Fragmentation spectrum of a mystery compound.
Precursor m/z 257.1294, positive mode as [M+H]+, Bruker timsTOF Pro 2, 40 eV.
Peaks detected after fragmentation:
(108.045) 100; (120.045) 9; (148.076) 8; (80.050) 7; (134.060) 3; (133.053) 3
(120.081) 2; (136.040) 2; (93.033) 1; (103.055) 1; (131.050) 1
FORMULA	C15H16N2O2
SMILES	CC1CN(C(=O)c2ccn(C)c2)c2ccccc2O1
